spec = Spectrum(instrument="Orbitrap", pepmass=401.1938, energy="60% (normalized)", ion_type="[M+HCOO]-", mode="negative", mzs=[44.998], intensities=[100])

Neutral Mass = 356.1961
Candidate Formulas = C18H24N6O2 (-1.3 ppm), C10H26ClFN10O (-2.1 ppm), C16H33ClO6 (-2.7 ppm), C15H33FN2O2S2 (-3.2 ppm), C26H25F (+4.4 ppm); 26 CHNOPSFCl formulas within 5 ppm
Formula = C18H24N6O2
Smiles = NC(=O)CCN(Cc1ccccc1)C(=O)c1cn(C2CCNCC2)nn1
